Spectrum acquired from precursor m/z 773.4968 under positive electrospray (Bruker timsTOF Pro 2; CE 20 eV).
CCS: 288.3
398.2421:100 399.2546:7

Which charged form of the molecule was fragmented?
[2M+Na]+
Formula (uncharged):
C21H33N3O3
What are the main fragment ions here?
398.2421 C21H33N3NaO3+
